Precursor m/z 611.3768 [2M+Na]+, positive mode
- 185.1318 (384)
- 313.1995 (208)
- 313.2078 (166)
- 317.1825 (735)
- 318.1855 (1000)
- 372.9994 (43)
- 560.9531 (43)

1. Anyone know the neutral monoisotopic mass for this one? 294.1943
2. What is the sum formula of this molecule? C16H26N2O3
3. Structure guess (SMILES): O=C(CC1CCCC1)N1CCCN(C2CCOC2=O)CC1
4. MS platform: Bruker timsTOF Pro 2
5. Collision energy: 60 eV
6. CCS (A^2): 237.3
